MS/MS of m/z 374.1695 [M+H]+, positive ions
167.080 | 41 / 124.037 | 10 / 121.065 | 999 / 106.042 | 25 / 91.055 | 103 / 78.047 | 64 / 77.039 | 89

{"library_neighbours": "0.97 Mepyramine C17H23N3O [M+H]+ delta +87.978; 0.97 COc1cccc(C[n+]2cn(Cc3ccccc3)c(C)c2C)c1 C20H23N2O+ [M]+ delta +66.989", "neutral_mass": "373.1613", "formula": "C17H22F3N3O3", "fragments": "121.065 C8H9O+, 91.055 C7H7+, 77.039 C6H5+", "groups": "amide; lactam; methoxy; tertiary amine; benzene ring; piperazine; trifluoromethyl", "smiles": "COc1ccc(CN(C)C(=O)CN2CCN(CC(F)(F)F)C(=O)C2)cc1", "instrument": "Bruker timsTOF Pro 2", "collision_energy": "60 eV", "ccs": "184.2"}
